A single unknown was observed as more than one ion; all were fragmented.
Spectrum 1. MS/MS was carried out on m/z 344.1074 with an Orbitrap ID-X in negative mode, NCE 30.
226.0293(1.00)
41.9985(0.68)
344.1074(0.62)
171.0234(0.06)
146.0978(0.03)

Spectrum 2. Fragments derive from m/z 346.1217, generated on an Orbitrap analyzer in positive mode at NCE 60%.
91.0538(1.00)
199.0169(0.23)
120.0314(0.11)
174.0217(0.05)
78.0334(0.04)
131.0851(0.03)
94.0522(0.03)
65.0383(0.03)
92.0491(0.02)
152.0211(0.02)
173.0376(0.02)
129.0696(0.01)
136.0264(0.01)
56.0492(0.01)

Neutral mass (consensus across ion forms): 345.1147 from 344.1074 as [M-H]-, 345.1144 from 346.1217 as [M+H]+
- What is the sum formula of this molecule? C17H19N3O3S
- Which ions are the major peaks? from the [M-H]- precursor, 226.0293 C8H8N3O3S-, 171.0234 C6H7N2O2S-, 146.0978 C10H12N-, 41.9985 CNO-
- Candidate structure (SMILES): CC1(c2ccccc2)CN(C(=O)Nc2ccc(S(C)(=O)=O)cn2)C1
